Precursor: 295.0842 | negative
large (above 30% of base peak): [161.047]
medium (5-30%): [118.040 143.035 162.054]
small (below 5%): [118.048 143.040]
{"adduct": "[M-H]-", "neutral_mass": "296.0909", "formula": "C15H12N4O3", "fragments": "161.047 C7H5N4O-, 143.035 C7H3N4-, 118.040 C6H4N3-", "name": "4-[({[1,2,4]triazolo[4,3-a]pyridin-6-yl}formamido)methyl]benzoic acid", "smiles": "O=C(O)c1ccc(CNC(=O)c2ccc3nncn3c2)cc1", "instrument": "Bruker timsTOF Pro 2", "collision_energy": "40 eV", "ccs": "183.2"}
